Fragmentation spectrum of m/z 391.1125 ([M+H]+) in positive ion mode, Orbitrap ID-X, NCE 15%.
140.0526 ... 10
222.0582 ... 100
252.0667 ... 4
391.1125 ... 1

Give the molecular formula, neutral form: C19H19FN2O4S. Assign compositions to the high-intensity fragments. 252.0667 C12H11FNO4+, 222.0582 C11H12NO2S+, 140.0526 C7H10NS+. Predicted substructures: carboxylic acid; amide; benzene ring; thiophene; aryl fluoride. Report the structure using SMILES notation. O=C(CCC(=O)N1CCc2sccc2C1)NC(C(=O)O)c1ccccc1F.
